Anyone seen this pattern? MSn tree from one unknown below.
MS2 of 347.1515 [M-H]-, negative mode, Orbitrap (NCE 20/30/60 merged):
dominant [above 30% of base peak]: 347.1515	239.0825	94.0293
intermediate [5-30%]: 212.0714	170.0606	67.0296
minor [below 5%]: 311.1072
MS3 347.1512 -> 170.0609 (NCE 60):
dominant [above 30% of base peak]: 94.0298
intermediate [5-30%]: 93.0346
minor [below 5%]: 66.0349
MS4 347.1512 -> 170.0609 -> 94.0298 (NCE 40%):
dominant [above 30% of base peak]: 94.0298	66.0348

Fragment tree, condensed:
C20H19N4O2- -(C9H11N3O)-> C11H8NO- -(C6H4)-> C5H4NO-
{"formula": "C20H20N4O2", "smiles": "O=C(NC1CC(Cn2cccn2)C1)c1ccc(Oc2cccnc2)cc1"}
